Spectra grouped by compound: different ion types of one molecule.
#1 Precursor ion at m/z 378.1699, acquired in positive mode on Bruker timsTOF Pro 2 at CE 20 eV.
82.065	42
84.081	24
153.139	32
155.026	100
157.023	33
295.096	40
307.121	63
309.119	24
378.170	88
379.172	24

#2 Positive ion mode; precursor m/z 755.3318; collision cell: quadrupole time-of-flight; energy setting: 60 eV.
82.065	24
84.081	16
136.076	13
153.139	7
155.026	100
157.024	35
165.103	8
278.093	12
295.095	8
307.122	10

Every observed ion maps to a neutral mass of 377.1626 from 378.1699 as [M+H]+, 377.1623 from 755.3318 as [2M+H]+.
Question: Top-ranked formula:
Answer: C18H24ClN5O2
Question: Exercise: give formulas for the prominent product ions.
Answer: from the [2M+H]+ precursor, 155.026 C8H8ClO+, 136.076 C8H10NO+, 84.081 C5H10N+, 82.065 C5H8N+
Question: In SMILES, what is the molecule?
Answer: N(C)(Cc1cc(Cl)ccc1OC)C(=O)c1nnn(C2CCNCC2)c1C
